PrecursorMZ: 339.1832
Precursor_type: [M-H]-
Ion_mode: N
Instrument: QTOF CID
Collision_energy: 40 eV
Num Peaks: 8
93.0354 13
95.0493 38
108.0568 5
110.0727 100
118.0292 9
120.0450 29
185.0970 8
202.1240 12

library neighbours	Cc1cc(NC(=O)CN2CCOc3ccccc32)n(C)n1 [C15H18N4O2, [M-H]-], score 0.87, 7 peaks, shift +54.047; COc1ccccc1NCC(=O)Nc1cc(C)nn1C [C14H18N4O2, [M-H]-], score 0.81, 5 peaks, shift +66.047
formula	C19H24N4O2
fragments	120.0450 C7H6NO-, 110.0727 C5H8N3-, 95.0493 C6H7O-
smiles	Cc1cc(NC(=O)NC2CC3(CCCC3)Oc3ccccc32)n(C)n1
name	1-{3,4-dihydrospiro[1-benzopyran-2,1'-cyclopentan]-4-yl}-3-(1,3-dimethyl-1H-pyrazol-5-yl)urea
